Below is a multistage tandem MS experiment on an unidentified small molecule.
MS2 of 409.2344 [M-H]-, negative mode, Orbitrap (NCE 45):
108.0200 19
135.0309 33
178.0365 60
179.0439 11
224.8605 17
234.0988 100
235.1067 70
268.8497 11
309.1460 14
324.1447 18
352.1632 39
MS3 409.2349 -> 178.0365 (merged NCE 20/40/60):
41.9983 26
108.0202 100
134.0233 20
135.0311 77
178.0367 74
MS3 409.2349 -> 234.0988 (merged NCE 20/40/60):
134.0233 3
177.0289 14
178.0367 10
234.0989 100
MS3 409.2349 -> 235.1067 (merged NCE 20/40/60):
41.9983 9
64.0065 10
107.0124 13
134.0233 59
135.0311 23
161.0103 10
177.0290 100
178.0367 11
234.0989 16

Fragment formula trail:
C22H29N6O2- -(C16H25N)-> C6H4N5O2-
C22H29N6O2- -(C12H17N)-> C10H12N5O2-
C22H29N6O2- -(C12H16N)-> C10H13N5O2-
{"formula": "C22H30N6O2", "smiles": "CCCCOc1nc(N)c2c(n1)N(Cc1cccc(CN3CCCC3)c1)CC(=O)N2", "name": "Vesatolimod"}
